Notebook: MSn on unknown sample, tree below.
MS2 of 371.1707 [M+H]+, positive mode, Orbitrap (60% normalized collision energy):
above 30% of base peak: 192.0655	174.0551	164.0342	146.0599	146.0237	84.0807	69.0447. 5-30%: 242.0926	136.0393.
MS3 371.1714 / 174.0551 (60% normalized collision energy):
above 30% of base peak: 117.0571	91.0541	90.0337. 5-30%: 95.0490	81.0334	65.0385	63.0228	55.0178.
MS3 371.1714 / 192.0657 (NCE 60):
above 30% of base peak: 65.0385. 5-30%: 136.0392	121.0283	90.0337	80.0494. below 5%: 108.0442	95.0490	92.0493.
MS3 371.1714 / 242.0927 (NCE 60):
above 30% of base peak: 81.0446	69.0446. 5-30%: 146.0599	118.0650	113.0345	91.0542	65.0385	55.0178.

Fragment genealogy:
C19H23N4O4+, minus C9H15N3O2 gives C10H8NO2+
C19H23N4O4+, minus C9H13N3O gives C10H10NO3+
C19H23N4O4+, minus C6H11NO2 gives C13H12N3O2+
Formula	C19H22N4O4
Smiles	O=C(CCn1ccnc1)Nc1cccc(C(=O)N2CCCCC2C(=O)O)c1
